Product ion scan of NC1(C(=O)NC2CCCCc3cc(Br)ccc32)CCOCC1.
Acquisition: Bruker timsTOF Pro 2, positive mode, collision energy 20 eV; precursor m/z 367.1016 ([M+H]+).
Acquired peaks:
strong (>30%): 145.0977 223.0124
medium (5-30%): 100.0761 144.0940 367.1010
